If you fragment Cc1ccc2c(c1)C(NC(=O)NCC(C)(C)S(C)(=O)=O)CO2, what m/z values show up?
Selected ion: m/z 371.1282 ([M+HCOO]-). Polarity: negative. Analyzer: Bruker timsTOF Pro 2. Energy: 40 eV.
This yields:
{"moz": [148.077, 78.986, 107.050, 63.963, 132.046], "I": [1000, 725, 436, 132, 46]}
